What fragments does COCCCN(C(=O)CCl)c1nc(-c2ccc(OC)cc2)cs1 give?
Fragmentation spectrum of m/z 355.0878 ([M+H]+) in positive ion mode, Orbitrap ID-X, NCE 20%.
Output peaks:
m/z (Th) | 45.0336 | 73.0647 | 90.0104 | 148.0524 | 219.0590 | 247.0903 | 279.1167 | 287.0855 | 319.1122 | 323.0619 | 355.0879
I | 35 | 130 | 73 | 44 | 302 | 145 | 594 | 113 | 24 | 1000 | 913
